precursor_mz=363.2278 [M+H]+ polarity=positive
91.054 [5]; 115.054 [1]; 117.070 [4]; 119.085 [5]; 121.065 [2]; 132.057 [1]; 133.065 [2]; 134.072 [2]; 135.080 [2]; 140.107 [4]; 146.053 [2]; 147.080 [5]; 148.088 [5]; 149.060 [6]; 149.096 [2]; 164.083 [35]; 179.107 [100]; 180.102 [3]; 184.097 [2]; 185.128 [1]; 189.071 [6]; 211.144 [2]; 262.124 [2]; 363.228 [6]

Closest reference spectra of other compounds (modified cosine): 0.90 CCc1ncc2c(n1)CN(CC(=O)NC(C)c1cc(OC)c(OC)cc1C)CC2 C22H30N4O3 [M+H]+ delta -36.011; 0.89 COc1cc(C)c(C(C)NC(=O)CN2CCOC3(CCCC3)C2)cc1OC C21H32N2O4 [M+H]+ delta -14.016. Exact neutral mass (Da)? 362.2206. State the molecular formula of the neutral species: C20H30N2O4. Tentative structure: COc1cc(C)c(C(C)NC(=O)CN2CCOC3(CCC3)C2)cc1OC. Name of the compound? N-[1-(4,5-dimethoxy-2-methylphenyl)ethyl]-2-{5-oxa-8-azaspiro[3.5]nonan-8-yl}acetamide. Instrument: Orbitrap ID-X. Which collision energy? NCE 15/20/30/60 merged.
